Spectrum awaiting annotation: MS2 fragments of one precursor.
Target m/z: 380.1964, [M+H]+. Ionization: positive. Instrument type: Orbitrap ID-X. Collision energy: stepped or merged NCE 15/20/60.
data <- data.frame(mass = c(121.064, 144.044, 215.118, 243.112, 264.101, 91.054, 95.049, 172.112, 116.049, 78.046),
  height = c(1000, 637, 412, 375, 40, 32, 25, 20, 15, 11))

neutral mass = 379.1896
precursor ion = C22H26N3O3+
fragments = 243.112 C14H15N2O2+; 215.118 C13H15N2O+; 144.044 C9H6NO+; 121.064 C8H9O+; 91.054 C7H7+
diagnostic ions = 121.064 = methoxybenzyl; 91.054 = benzyl/tropylium
formula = C22H25N3O3
rdbe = 12
groups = amide, methoxy, benzene ring, indole
name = EiM08-08769
smiles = COc1ccc(CNC(=O)C(NC(=O)c2cc3ccccc3[nH]2)C(C)C)cc1
